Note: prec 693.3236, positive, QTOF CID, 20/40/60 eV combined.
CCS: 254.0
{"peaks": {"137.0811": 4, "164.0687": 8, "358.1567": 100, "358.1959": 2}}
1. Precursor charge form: [2M+Na]+
2. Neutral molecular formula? C17H25N3O2S
3. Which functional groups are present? amide; thiazole
4. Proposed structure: C=CCN(C(=O)C(NC(C)=O)C(C)C)c1nc2c(s1)CCCC2
